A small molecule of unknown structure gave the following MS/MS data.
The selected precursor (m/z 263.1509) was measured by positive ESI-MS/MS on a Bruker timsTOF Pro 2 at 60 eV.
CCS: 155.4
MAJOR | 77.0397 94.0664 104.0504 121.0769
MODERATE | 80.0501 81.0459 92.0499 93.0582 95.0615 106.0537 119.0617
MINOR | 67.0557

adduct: [M+H]+
fragments: 121.0769 C7H9N2+, 119.0617 C7H7N2+, 104.0504 C7H6N+, 95.0615 C5H7N2+, 94.0664 C6H8N+
formula: C13H18N4O2
groups: amide, imidazole
smiles: C1C(C(=O)NC2CCc3[nH]cnc3C2)CN1C(C)=O
